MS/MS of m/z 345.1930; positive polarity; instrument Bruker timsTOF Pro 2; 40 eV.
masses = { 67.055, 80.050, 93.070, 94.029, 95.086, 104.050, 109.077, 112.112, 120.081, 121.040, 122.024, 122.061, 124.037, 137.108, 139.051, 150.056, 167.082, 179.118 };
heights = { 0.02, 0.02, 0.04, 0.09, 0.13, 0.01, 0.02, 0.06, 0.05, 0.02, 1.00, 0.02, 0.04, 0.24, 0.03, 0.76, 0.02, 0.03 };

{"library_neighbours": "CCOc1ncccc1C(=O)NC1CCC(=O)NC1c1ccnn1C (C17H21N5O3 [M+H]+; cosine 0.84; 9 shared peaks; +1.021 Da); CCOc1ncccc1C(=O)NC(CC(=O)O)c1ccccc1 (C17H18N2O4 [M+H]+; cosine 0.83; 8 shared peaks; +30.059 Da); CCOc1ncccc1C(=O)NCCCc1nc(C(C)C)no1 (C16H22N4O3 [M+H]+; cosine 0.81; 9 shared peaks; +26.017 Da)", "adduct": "[M+H]+", "neutral_mass": "344.1848", "candidate_formulas": "C15H25FN4O4 (-0.8 ppm), C18H24N4O3 (+2.6 ppm), C13H30F2N4S2 (-6.6 ppm); 42 CHNOPSFCl formulas within 10 ppm", "formula": "C18H24N4O3", "name": "2-ethoxy-N-[1-(5-methyl-1,2,4-oxadiazol-3-yl)cycloheptyl]pyridine-3-carboxamide", "smiles": "CCOc1ncccc1C(=O)NC1(c2noc(C)n2)CCCCCC1"}
